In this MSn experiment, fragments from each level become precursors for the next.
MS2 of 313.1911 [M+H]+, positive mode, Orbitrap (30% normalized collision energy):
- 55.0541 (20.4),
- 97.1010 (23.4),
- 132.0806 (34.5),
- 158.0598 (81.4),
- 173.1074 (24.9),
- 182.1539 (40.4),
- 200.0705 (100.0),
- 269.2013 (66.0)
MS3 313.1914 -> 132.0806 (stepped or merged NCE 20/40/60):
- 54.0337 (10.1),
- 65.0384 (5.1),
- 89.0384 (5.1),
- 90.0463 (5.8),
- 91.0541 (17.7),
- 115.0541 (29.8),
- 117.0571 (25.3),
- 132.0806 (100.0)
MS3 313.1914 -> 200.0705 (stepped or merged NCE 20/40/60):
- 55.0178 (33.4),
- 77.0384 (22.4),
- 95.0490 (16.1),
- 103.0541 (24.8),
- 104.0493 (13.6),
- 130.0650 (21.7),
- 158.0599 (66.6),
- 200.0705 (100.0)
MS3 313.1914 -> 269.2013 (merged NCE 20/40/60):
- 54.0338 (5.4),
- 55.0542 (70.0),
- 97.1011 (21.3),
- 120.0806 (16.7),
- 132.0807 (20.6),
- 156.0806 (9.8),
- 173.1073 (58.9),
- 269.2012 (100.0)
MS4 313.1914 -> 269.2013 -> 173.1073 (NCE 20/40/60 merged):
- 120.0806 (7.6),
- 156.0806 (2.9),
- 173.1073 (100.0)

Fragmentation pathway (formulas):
C19H25N2O2+ -(C10H15NO2)-> C9H10N+
C19H25N2O2+ -(C7H15N)-> C12H10NO2+
C19H25N2O2+ -(CO2)-> C18H25N2+ -(C7H12)-> C11H13N2+
Formula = C19H24N2O2
Smiles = C1CCCC(CNC(=O)CCc2conc2-c2ccccc2)C1
Name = N-(CYCLOHEXYLMETHYL)-3-(3-PHENYL-1,2-OXAZOL-4-YL)PROPANAMIDE
